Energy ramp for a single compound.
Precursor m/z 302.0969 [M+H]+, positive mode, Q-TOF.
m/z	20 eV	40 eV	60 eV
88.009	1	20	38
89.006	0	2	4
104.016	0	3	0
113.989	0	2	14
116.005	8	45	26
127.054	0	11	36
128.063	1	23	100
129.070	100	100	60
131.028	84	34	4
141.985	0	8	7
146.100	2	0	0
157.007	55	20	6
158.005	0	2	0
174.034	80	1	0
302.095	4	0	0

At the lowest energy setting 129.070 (C10H9+) is the base peak; at the highest, 128.063 (C10H8+) is.
Question: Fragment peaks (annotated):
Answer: 157.007 C5H5N2O2S+; 131.028 C4H7N2OS+; 129.070 C10H9+; 128.063 C10H8+; 127.054 C10H7+; 116.005 C3H4N2OS+; 113.989 C3H2N2OS+; 88.009 C2H4N2S+
Question: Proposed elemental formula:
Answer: C15H15N3O2S
Question: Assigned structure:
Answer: COc1cnc(NC(=O)N2C3CCC2c2ccccc23)s1
Question: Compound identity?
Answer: N-(5-methoxy-1,3-thiazol-2-yl)-11-azatricyclo[6.2.1.0,2,7]undeca-2,4,6-triene-11-carboxamide
